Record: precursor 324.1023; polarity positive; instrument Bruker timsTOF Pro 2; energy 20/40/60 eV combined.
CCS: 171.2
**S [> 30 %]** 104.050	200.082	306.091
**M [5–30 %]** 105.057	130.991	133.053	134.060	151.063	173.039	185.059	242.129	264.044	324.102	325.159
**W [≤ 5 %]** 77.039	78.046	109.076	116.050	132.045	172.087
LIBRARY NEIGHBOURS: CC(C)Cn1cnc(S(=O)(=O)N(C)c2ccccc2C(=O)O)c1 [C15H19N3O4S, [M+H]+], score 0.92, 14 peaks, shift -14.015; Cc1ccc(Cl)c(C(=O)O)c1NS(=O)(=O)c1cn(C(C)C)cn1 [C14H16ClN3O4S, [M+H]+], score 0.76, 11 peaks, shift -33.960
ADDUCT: [M+H]+
NEUTRAL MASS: 323.0940
CANDIDATE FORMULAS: C14H17N3O4S (+3.2 ppm), C13H20Cl2FN3O (-5.3 ppm), C10H21F3NO3PS (+5.7 ppm), C7H17F3N5O4P (-6.2 ppm); 65 CHNOPSFCl formulas within 10 ppm
FORMULA: C14H17N3O4S
PRECURSOR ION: C14H18N3O4S+
FRAGMENTS: 306.091 C14H16N3O3S+; 151.063 C8H9NO2+; 134.060 C8H8NO+; 105.057 C7H7N+; 104.050 C7H6N+
NEUTRAL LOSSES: H2O (water) to 306.091
GROUPS: carboxylic acid, aniline nitrogen, sulfonamide, benzene ring, imidazole
SMILES: CC(C)n1cnc(S(=O)(=O)N(C)c2ccccc2C(=O)O)c1
